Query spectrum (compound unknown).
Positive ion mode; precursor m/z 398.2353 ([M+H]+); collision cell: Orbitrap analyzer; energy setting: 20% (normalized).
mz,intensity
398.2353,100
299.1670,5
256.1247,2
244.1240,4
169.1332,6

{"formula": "C22H28FN5O", "smiles": "O=C(CN1CCCN(c2ccnc(Cc3ccc(F)cc3)n2)CC1)N1CCCC1"}
